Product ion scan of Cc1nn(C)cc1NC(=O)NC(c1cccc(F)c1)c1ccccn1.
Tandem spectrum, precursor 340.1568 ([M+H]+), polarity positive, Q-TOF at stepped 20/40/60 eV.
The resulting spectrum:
strong (>30%): 185.0642 [C12H8FN+] 186.0719 [C12H9FN+]
medium (5-30%): 203.0982 [C12H12FN2+] 229.0775 [C13H10FN2O+]
weak (<5%): 112.0874 [C5H10N3+]
Ion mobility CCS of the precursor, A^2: 179.4
